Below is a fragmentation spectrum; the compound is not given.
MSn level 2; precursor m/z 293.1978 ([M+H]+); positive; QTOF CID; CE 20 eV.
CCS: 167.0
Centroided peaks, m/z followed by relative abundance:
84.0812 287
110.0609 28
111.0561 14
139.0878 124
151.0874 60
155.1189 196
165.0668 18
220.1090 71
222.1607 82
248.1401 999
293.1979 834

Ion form [M+H]+; neutral M computed as 293.1978 - 1.0073 = 292.1905.
Mass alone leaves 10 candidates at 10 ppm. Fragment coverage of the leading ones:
C8H24N10S -0.3 ppm, 84%
C15H24N4O2 +2.0 ppm, 100%
C13H29N2O3P -3.6 ppm, 83%
C10H25ClN8 +5.0 ppm, 87%
C8H21FN10O +7.3 ppm, 97%
Formula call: C15H24N4O2 | +2.0 ppm | RDBE 6
Going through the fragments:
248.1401 C13H18N3O2+, loss of dimethylamine or ethylamine (C2H7N)
222.1607 C12H20N3O+, loss of C3H5NO
155.1189 C8H15N2O+, loss of C7H10N2O
139.0878 C7H11N2O+, loss of C8H14N2O
84.0812 C5H10N+, loss of C10H15N3O2; tetrahydropyridinium (piperidine type)
Here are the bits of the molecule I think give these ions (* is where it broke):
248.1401 *C(=O)N1CCC(Nc2cccc(OCC)n2)CC1
222.1607 *N1CCC(Nc2cccc(OCC)n2)CC1
155.1189 *C1CCN(C(=O)NCC)CC1
139.0878 *Nc1cccc(OCC)n1
Candidate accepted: CCNC(=O)N1CCC(Nc2cccc(OCC)n2)CC1, C15H24N4O2.
